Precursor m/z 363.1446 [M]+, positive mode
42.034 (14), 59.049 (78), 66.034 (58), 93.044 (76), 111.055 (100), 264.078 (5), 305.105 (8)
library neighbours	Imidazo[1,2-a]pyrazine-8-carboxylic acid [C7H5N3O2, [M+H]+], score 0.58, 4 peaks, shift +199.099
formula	C20H19N4O3+
fragments	93.044 C5H5N2+; 59.049 C3H7O+
groups	ketone, methoxy, benzene ring, imidazole
name	Sepantronium
smiles	COCCn1c2c([n+](Cc3cnccn3)c1C)C(=O)c1ccccc1C2=O
instrument	Orbitrap ID-X
collision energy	NCE 60%
